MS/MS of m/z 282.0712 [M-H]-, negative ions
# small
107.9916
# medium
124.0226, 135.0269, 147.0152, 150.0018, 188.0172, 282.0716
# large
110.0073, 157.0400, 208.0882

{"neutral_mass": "283.0779", "formula": "C15H13N3OS", "smiles": "N#CCc1ccc(NC(=O)CSc2ccccn2)cc1", "instrument": "Bruker timsTOF Pro 2", "collision_energy": "stepped 20/40/60 eV", "ccs": "170.7"}
